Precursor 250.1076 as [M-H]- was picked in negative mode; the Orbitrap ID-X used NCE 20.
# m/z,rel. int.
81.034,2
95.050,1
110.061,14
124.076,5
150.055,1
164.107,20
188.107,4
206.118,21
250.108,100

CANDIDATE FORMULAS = C8H18ClN5O2 (-0.1 ppm), C7H18N5O3P (+0.6 ppm), C14H18FNS (+1.9 ppm), C11H19F2NOS (-2.6 ppm), C13H17NO4 (-3.5 ppm)
FORMULA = C13H17NO4
PRECURSOR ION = C13H16NO4-
FRAGMENTS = 206.118 C12H16NO2-, 164.107 C10H14NO-, 110.061 C6H8NO-
NEUTRAL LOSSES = CO2 (carbon dioxide) to 206.118
SMILES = Cc1cc(C)c(C(=O)N2CCCCC2C(=O)O)o1
